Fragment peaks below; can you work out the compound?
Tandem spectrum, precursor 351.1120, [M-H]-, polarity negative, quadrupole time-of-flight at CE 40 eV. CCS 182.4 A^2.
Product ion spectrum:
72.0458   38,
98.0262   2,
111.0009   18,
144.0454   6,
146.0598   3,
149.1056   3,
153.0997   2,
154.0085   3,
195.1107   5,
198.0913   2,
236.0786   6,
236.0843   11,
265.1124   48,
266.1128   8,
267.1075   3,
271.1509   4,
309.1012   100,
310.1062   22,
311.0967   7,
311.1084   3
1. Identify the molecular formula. C17H21ClN2O4
2. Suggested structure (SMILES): CC(=O)N(CC(=O)O)C1CCCN(C(=O)c2cccc(Cl)c2)CC1
